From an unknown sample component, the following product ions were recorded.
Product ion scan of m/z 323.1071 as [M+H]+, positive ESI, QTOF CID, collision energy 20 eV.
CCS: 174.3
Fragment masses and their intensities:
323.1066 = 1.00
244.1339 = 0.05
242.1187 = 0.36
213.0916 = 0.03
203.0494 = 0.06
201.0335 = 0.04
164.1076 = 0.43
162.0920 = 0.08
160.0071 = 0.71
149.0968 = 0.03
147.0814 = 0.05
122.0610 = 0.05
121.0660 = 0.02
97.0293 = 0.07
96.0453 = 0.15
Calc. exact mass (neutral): 322.0987. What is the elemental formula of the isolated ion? C15H19N2O4S+. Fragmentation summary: 242.1187 C15H16NO2+; 164.1076 C10H14NO+; 162.0920 C10H12NO+; 160.0071 C5H6NO3S+; 96.0453 C5H6NO+. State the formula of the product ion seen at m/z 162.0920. C10H12NO+. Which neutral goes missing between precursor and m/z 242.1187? H3NO2S. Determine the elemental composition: C15H18N2O4S. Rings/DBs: 8. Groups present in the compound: tertiary amine; sulfonamide; benzene ring; furan. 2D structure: Cc1ccc2c(c1)CN(Cc1ccc(S(N)(=O)=O)o1)CCO2. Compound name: 5-[(7-methyl-2,3,4,5-tetrahydro-1,4-benzoxazepin-4-yl)methyl]furan-2-sulfonamide.
